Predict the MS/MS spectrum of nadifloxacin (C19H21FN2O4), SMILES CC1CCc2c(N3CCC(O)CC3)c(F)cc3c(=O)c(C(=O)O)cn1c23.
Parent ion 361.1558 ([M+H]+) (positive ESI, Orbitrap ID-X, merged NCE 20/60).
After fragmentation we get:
big peaks [> 30 %] at m/z 361.156	257.072.
mid-size peaks [5–30 %] at m/z 283.088	301.099	275.083	325.135	343.146	189.083	161.051	229.041.
small peaks [≤ 5 %] at m/z 55.054	215.098	271.088	259.088	299.119	261.067	243.057	289.099	247.052	240.106.
